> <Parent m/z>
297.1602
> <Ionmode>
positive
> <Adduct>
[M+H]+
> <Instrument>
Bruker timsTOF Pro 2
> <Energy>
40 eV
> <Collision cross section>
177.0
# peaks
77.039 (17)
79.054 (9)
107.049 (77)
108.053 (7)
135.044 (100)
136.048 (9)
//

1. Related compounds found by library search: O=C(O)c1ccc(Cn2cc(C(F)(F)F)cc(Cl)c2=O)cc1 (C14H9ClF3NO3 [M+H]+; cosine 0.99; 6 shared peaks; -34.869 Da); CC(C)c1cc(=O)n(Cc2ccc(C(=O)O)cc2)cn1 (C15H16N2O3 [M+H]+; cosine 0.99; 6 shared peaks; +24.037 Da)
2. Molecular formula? C18H20N2O2
3. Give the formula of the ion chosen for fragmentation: C18H21N2O2+
4. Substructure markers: 77.039 = phenyl
5. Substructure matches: amide, phenol, aniline nitrogen, benzene ring, piperazine
6. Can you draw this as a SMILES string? c1(N2CCN(C(=O)c3cc(C)cc(O)c3)CC2)ccccc1
